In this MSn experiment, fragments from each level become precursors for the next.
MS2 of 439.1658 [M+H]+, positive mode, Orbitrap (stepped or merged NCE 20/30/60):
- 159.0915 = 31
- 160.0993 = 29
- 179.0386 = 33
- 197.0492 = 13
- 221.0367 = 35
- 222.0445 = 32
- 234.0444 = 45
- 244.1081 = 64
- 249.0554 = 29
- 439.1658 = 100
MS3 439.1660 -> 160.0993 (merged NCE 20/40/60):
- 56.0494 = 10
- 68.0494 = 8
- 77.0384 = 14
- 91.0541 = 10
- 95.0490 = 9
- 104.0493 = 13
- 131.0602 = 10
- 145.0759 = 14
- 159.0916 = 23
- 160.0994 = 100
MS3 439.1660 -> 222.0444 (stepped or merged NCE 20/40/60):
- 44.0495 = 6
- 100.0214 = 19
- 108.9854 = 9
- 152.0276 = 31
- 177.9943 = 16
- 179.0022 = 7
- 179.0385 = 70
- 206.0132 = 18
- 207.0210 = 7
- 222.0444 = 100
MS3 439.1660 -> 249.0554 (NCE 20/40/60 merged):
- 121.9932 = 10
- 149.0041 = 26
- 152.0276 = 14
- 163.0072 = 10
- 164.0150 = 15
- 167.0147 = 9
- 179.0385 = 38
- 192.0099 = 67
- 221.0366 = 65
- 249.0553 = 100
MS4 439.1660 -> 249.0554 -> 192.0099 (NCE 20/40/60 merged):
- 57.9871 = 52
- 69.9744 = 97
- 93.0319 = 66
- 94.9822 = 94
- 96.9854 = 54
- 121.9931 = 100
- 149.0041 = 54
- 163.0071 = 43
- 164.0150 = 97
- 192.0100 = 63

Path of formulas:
C20H23N8O2S+ -(C10H11N6O2S)-> C10H12N2+
C20H23N8O2S+ -(C11H14N2O)-> C9H9N6OS+
{"formula": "C20H22N8O2S", "smiles": "s1c(N(C)C)nc2ncn3c(=O)n(CC(=O)N4CCN(c5ccccc5)CC4)nc3c12"}
